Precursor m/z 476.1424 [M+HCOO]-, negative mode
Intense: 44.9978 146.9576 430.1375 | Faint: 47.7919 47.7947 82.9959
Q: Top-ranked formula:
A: C20H25N5O2S2
Q: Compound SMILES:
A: O=S(=O)(c1cccs1)N1CCCC2(C1)Nc1cccnc1N=C2NC1CCCC1
Q: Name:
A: (Chimeric precursor selection)
Q: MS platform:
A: Orbitrap ID-X
Q: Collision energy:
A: 20% (normalized)
